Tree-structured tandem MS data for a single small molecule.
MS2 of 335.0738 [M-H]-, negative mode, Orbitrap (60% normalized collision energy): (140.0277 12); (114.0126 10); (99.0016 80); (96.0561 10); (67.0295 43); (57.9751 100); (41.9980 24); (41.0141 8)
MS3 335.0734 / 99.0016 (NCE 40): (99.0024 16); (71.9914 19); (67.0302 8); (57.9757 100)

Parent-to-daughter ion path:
C15H16ClN4OS-, minus C12H13ClN2O gives C3H3N2S-
FORMULA: C15H17ClN4OS
SMILES: Cc1nnc(N2CC(NC(=O)CCc3cccc(Cl)c3)C2)s1
NAME: 3-(3-Chlorophenyl)-N-[1-(5-methyl-1,3,4-thiadiazol-2-yl)azetidin-3-yl]propanamide
